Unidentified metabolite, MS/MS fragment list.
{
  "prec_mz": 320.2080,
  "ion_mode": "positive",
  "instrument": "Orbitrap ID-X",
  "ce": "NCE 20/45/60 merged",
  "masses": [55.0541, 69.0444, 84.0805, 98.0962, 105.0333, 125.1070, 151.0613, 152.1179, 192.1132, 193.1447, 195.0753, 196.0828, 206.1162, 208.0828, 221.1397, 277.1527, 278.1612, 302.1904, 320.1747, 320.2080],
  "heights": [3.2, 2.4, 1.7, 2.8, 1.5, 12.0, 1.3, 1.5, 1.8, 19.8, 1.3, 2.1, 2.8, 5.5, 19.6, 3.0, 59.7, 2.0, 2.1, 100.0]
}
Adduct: [M+H]+
Formula: C16H25N5O2
Smiles: C(C)Cn1c(N2CCCCCC2)nc2c1c(=O)n(C)c(=O)n2C
